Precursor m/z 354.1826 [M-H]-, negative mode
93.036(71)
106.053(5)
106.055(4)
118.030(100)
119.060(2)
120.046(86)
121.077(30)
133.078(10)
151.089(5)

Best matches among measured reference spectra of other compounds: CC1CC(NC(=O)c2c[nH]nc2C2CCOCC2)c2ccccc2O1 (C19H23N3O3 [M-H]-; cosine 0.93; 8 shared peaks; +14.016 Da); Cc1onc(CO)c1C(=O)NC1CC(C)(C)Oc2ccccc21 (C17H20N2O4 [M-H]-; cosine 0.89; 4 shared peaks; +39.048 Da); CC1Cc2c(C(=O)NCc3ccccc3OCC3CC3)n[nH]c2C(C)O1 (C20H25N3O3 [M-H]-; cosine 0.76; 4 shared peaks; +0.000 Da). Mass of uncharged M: 355.1896. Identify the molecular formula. C20H25N3O3. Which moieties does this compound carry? amide, benzene ring, pyrazole. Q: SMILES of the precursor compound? CC1(C)CC(NC(=O)c2c[nH]nc2C2CCOCC2)c2ccccc2O1. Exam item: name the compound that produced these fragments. N-(2,2-dimethyl-3,4-dihydro-2H-1-benzopyran-4-yl)-3-(oxan-4-yl)-1H-pyrazole-4-carboxamide. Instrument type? Bruker timsTOF Pro 2. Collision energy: 60 eV. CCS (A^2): 197.9.
